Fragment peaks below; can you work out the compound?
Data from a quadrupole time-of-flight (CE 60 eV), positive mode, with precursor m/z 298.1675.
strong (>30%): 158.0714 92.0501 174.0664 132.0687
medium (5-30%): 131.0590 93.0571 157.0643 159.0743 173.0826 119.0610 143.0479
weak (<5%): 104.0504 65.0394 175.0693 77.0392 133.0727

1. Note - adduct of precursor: [M+H]+
2. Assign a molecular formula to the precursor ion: C16H20N5O+
3. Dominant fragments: 173.0826 C9H9N4+, 132.0687 C8H8N2+, 131.0590 C8H7N2+, 119.0610 C7H7N2+, 65.0394 C5H5+
4. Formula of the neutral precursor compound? C16H19N5O
5. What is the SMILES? Cc1ccc2ncc(-c3noc(C4CCCC(N)C4)n3)n2c1
